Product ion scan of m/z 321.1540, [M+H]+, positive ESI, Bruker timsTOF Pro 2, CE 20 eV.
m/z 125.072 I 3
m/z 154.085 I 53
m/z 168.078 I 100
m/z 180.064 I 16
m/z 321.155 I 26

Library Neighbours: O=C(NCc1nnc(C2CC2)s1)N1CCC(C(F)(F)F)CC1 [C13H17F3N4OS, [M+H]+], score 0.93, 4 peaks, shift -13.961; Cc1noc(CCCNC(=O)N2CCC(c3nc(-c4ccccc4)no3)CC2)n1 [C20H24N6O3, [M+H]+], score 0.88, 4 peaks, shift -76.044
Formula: C13H19F3N4O2
Fragments: 180.064 C7H9F3NO+; 168.078 C7H10N3O2+; 154.085 C6H11F3N+
Smiles: C1CC(C(F)(F)F)CN(C(=O)NCCCc2nc(C)no2)C1
Name: N-[3-(3-methyl-1,2,4-oxadiazol-5-yl)propyl]-3-(trifluoromethyl)piperidine-1-carboxamide
